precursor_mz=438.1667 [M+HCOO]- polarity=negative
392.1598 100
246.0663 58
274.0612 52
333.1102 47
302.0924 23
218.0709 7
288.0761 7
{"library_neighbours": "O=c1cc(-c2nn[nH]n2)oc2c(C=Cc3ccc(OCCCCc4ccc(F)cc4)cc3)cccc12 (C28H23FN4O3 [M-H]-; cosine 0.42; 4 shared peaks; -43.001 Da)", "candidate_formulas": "C22H23N3O4 (-0.9 ppm), C15H28FN5O2S2 (+4.2 ppm), C23H19N7 (-4.3 ppm); 45 CHNOPSFCl formulas within 5 ppm", "formula": "C22H23N3O4", "precursor_ion": "C23H24N3O6-", "smiles": "C#Cc1cccc(Nc2ncnc3cc(OCCOC)c(OCCOC)cc23)c1", "name": "Erlotinib", "instrument": "Orbitrap ID-X, MSn scans merged into one pseudo-MS2", "collision_energy": "NCE 15/20/40/60 merged"}
